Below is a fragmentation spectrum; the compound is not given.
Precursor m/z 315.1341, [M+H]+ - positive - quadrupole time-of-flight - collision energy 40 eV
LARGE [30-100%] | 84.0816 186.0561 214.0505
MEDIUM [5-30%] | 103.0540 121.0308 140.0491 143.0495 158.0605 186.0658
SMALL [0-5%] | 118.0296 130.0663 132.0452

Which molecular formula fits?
C17H18N2O4
Connectivity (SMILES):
O=C(OCC1CCCN1)c1cccc(NC(=O)c2ccco2)c1
